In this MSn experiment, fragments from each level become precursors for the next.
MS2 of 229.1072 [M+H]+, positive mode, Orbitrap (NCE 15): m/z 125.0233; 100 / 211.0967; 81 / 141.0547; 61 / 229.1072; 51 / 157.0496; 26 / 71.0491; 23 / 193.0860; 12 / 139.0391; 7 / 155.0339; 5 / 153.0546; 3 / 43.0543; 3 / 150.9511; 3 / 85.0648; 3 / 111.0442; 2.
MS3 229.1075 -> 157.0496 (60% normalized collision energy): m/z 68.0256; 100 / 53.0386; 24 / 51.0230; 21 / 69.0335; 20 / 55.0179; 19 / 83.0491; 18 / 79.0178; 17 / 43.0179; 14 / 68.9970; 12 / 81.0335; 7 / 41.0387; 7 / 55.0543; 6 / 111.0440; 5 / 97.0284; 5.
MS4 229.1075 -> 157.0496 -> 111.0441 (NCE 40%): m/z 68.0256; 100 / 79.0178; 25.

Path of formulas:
C11H17O5+ -(C4H8O)-> C7H9O4+ -(CH2O2)-> C6H7O2+
1. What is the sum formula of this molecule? C11H16O5
2. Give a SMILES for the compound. CCCC(O)C(O)c1cc(OC)cc(=O)o1
3. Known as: (1'S,2'R)-LL-P880gamma
